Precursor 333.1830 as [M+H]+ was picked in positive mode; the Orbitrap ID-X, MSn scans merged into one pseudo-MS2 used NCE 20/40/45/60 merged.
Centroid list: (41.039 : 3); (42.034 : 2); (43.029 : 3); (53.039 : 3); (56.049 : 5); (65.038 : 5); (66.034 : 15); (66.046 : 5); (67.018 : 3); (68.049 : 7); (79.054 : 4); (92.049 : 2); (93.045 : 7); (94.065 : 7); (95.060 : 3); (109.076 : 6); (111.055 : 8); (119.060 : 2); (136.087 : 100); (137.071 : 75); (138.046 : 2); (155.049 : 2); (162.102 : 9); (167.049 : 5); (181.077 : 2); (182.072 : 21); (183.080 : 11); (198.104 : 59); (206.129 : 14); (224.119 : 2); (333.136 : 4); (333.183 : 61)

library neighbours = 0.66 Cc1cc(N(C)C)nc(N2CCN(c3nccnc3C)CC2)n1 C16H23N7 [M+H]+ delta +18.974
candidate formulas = C16H21FN6O (-1.1 ppm), C8H23ClF2N10 (-2.0 ppm), C15H25FN2O5 (+2.9 ppm), C13H27F3N2O2S (+3.6 ppm), C13H22F2N6O2 (-4.5 ppm); 17 CHNOPSFCl formulas within 5 ppm
formula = C16H21FN6O
fragments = 198.104 C9H13FN3O+; 182.072 C8H9FN3O+; 137.071 C7H9N2O+; 136.087 C7H10N3+; 66.034 C4H4N+
name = 5-fluoro-2-[4-(4-methylpyrimidin-2-yl)piperazin-1-yl]-6-(propan-2-yl)-3,4-dihydropyrimidin-4-one
smiles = Cc1ccnc(N2CCN(c3nc(C(C)C)c(F)c(=O)[nH]3)CC2)n1
